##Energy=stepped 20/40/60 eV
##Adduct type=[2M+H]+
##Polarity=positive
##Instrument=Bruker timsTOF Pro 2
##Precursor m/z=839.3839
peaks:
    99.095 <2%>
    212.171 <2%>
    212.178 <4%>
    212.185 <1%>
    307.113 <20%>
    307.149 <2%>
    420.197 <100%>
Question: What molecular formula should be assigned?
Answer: C21H29N3O4S
Question: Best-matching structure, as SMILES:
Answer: C1CCCCN1C(=O)CN1CCN(C(=O)CSc2ccc3c(c2)OCCO3)CC1
